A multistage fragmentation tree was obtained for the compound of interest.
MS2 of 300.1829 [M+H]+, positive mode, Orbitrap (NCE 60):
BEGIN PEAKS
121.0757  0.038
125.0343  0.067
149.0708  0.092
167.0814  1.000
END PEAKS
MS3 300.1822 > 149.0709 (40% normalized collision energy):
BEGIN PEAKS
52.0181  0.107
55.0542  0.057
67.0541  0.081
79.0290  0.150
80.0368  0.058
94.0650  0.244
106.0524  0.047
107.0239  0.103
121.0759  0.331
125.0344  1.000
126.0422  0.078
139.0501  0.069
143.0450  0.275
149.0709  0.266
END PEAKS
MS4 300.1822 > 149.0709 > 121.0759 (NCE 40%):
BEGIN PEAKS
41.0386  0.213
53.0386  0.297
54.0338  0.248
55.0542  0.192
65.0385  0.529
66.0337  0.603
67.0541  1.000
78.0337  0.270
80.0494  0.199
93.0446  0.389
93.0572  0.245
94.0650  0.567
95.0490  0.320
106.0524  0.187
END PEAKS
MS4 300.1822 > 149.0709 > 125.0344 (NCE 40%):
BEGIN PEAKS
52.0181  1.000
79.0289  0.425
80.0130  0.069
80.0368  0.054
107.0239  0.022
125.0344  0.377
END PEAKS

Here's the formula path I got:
C16H22N5O+ -(C8H13N3)-> C8H9N2O+ -(CO)-> C7H9N2+
FORMULA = C16H21N5O
SMILES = c1c(C(=O)N2CCC(c3ccn[nH]3)CC2)nc2n1CCCC2
